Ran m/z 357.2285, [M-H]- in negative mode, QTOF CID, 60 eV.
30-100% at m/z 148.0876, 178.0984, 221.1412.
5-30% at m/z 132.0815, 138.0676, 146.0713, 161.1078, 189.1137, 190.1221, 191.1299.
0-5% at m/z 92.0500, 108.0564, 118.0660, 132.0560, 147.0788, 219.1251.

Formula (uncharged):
C20H30N4O2
Structure, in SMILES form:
COCc1n[nH]c(C2CN(C(=O)C=C3CCC(C)CC3)CC2C2CC2)n1
